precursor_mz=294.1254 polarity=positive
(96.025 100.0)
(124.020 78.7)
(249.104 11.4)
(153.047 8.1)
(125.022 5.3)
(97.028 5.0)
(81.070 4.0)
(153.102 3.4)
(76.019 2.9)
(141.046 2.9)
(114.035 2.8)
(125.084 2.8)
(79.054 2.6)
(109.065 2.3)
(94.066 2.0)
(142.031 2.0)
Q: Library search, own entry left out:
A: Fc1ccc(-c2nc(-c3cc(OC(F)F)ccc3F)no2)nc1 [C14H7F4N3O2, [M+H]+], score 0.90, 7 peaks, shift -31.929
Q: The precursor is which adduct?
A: [M+H]+
Q: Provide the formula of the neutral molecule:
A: C14H16FN3O3
Q: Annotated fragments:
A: 249.104 C13H14FN2O2+, 153.047 C7H6FN2O+, 124.020 C6H3FNO+, 96.025 C5H3FN+, 81.070 C6H9+
Q: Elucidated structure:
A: NC(=O)C12CCOCC1CN(C(=O)c1ccc(F)cn1)C2
Q: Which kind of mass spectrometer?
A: Bruker timsTOF Pro 2
Q: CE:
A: 40 eV
